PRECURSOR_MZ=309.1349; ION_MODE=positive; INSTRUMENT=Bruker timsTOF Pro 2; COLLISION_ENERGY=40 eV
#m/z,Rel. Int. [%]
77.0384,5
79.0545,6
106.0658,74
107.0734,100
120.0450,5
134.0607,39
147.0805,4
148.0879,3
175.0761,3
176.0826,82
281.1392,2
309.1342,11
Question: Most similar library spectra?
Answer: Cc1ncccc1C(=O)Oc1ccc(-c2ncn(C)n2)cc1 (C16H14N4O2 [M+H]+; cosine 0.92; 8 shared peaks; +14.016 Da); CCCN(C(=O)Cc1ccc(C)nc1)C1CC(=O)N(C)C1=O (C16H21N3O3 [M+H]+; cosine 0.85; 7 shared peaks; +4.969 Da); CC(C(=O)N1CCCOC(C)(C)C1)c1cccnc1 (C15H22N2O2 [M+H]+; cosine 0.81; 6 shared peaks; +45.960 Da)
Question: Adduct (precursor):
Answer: [M+H]+
Question: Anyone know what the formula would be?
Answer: C17H16N4O2
Question: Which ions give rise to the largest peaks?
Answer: 176.0826 C9H10N3O+; 134.0607 C8H8NO+; 107.0734 C7H9N+; 106.0658 C7H8N+; 79.0545 C6H7+
Question: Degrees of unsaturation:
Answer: 12
Question: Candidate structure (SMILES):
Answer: Cc1ccc(C(=O)Oc2ccc(-c3ncn(C)n3)cc2)c(C)n1
